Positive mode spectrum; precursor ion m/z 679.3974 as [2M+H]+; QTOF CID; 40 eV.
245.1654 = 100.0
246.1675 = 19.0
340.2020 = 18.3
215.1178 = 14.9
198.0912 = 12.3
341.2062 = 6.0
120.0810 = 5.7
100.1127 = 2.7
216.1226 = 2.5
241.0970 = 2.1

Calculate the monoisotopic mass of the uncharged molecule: 339.1947
Which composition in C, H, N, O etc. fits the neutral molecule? C20H25N3O2
What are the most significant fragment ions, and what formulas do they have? 340.2020 C20H26N3O2+; 245.1654 C15H21N2O+; 215.1178 C13H15N2O+; 198.0912 C13H12NO+; 120.0810 C8H10N+
Structural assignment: O=C(NCc1ccc(Cn2ccccc2=O)cc1)NCC1CCCC1
